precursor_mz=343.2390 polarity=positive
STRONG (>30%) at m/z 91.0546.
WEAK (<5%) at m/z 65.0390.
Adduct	[M+H]+
Candidate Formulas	C21H30N2O2 (+2.9 ppm), C11H28F2N8O2 (+4.1 ppm), C18H34ClF3 (+4.7 ppm), C16H28F2N6 (-7.7 ppm); 20 CHNOPSFCl formulas within 10 ppm
Formula	C21H30N2O2
Fragments	91.0546 C7H7+
Diagnostic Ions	91.0546 = benzyl/tropylium
Smiles	O=C(C1CCOCC1)N1CCC2(CCN(Cc3ccccc3)CC2)C1
Instrument	Bruker timsTOF Pro 2
Collision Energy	60 eV
